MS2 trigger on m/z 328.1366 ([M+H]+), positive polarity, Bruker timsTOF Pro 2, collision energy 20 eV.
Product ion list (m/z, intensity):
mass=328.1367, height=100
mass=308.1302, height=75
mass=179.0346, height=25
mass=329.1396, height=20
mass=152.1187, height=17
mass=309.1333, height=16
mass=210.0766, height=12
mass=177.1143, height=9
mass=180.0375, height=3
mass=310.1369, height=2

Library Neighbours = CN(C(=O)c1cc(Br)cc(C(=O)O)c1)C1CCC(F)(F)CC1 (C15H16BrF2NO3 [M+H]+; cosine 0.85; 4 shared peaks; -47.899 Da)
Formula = C16H19F2NO4
Fragments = 308.1302 C16H19FNO4+; 210.0766 C10H12NO4+; 179.0346 C9H7O4+
Groups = carboxylic acid, amide, benzene ring
Smiles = CN(C(=O)c1ccc(OCC(=O)O)cc1)C1CCC(F)(F)CC1
